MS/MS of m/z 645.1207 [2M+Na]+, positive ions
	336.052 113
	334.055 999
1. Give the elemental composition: C14H17NO3S2
2. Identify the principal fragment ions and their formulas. 334.055 C14H17NNaO3S2+
3. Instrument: Bruker timsTOF Pro 2
4. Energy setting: 20 eV
5. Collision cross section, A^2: 245.6
